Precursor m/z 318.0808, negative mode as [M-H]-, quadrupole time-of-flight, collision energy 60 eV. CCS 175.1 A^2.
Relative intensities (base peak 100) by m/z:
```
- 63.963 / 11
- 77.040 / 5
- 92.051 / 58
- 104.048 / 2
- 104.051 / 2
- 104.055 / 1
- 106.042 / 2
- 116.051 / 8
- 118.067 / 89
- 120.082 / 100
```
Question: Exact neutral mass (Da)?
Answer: 319.0878
Question: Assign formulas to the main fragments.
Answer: 120.082 C8H10N-, 118.067 C8H8N-, 92.051 C6H6N-, 77.040 C6H5-, 63.963 O2S-
Question: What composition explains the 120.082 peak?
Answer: C8H10N-
Question: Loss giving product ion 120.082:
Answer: C8H6O4S
Question: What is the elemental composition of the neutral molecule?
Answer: C16H17NO4S
Question: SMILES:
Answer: CCN(c1ccccc1)S(=O)(=O)c1cc(C(=O)O)ccc1C
